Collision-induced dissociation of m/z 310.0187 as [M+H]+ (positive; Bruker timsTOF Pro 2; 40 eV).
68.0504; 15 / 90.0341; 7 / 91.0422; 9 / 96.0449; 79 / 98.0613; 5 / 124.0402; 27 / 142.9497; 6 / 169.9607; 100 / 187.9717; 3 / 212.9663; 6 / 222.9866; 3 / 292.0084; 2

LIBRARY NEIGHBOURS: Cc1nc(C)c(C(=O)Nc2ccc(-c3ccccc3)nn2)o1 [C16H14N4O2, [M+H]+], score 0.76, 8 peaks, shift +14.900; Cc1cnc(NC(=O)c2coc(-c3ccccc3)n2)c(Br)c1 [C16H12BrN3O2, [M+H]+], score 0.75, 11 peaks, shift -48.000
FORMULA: C12H12BrN3O2
SMILES: C(=O)(NCc1cc(Br)ccn1)c1oc(C)nc1C
NAME: N-[(4-bromopyridin-2-yl)methyl]-2,4-dimethyl-1,3-oxazole-5-carboxamide
